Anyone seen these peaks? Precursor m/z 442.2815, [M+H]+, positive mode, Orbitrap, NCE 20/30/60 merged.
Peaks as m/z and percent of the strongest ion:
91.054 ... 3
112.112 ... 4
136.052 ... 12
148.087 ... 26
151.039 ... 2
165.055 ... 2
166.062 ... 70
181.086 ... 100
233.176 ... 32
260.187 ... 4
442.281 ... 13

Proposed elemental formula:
C24H35N5O3
Proposed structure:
CCCN1CCN(c2ncc3c(n2)CCN(Cc2ccc(OC)c(OC)c2OC)C3)CC1
Substance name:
1-PROPYL-4-{6-[(2,3,4-TRIMETHOXYPHENYL)METHYL]-5H,6H,7H,8H-PYRIDO[4,3-D]PYRIMIDIN-2-YL}PIPERAZINE
